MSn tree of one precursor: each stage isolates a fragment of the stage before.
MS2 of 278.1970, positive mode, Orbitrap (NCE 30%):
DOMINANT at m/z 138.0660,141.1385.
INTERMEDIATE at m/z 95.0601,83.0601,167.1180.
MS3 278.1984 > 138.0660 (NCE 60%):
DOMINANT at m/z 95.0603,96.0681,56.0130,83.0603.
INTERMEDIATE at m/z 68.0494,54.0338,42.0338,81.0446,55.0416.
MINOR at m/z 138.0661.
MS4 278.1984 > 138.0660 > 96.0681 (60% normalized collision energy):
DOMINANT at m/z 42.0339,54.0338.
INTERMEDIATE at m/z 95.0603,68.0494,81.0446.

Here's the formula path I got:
C14H24N5O+ -(C8H16N2)-> C6H8N3O+ -(CNO)-> C5H8N2+
adduct: [M+H]+
formula: C14H23N5O
name: (4aS,7aS)-6-methyl-N-[(1-methyl-1H-imidazol-5-yl)methyl]-octahydro-1H-pyrrolo[3,4-b]pyridine-1-carboxamide
smiles: CN1CC2CCCN(C(=O)NCc3cncn3C)C2C1
